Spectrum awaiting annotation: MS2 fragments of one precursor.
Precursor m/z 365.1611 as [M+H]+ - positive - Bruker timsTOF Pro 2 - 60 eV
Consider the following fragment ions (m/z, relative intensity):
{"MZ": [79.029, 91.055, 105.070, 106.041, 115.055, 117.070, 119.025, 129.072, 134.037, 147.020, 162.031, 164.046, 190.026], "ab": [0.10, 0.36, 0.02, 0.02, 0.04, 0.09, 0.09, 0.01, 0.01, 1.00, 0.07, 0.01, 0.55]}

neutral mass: 364.1535
precursor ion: C20H21N4O3+
fragments: 190.026 C8H4N3O3+, 147.020 C7H3N2O2+, 91.055 C7H7+
diagnostic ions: 91.055 = benzyl/tropylium
formula: C20H20N4O3
rdbe: 13
groups: amide, benzene ring, pyridine, pyrrolidine, pyrimidine
smiles: O=C(c1cnc2[nH]c(=O)[nH]c(=O)c2c1)N1CCCC1CCc1ccccc1
